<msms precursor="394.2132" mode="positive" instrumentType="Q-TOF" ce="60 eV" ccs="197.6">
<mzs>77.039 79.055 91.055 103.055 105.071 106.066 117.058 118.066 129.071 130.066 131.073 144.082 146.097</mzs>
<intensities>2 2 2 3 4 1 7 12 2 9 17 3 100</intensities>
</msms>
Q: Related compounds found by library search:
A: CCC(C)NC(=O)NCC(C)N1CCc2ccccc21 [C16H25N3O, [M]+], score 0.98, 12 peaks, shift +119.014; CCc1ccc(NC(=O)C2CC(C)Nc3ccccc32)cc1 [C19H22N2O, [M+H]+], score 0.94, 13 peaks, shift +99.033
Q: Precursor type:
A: [M+H]+
Q: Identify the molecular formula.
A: C23H27N3O3
Q: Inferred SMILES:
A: Cc1c(NC(=O)C(C)N2CCc3ccccc32)cccc1C(=O)N1CCOCC1
